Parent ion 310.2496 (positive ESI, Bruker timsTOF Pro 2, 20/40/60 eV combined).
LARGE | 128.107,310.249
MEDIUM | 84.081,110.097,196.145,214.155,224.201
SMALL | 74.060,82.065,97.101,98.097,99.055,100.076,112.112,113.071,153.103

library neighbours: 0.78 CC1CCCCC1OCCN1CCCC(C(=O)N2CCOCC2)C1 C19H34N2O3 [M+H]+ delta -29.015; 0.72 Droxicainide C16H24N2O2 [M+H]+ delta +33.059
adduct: [M+H]+
formula: C17H31N3O2
diagnostic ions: 84.081 = tetrahydropyridinium (piperidine type)
smiles: O=C1NCCN1C1CCCN(CCOC2CCCCCC2)C1
